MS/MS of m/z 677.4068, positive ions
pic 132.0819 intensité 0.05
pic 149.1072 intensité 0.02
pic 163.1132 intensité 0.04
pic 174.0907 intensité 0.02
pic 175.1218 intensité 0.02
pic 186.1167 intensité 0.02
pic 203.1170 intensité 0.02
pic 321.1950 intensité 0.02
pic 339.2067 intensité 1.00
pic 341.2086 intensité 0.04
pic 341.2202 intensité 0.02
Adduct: [2M+H]+
Neutral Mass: 338.1994
Formula: C21H26N2O2
Fragments: 339.2067 C21H27N2O2+; 163.1132 C11H15O+; 132.0819 C9H10N+
Groups: amide; secondary amine; benzene ring
Smiles: CC(Oc1cccc(C(C)C)c1)C(=O)Nc1cccc2c1CNCC2
Name: 2-[3-(propan-2-yl)phenoxy]-N-(1,2,3,4-tetrahydroisoquinolin-8-yl)propanamide
Instrument: Bruker timsTOF Pro 2
Collision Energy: stepped 20/40/60 eV
Ccs: 270.2
